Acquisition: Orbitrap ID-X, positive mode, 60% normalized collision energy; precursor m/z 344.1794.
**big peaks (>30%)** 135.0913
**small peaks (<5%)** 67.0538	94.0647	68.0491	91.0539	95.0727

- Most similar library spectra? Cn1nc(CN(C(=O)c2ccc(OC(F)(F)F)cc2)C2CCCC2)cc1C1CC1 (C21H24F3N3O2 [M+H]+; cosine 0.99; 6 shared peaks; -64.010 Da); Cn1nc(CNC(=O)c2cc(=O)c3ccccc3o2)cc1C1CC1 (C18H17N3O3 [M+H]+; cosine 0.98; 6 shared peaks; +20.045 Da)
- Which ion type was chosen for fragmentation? [M+H]+
- What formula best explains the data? C19H25N3OS
- Can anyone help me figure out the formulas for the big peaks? 135.0913 C8H11N2+, 67.0538 C5H7+
- Top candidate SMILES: Cn1nc(CN(C(=O)Cc2cccs2)C2CCCC2)cc1C1CC1
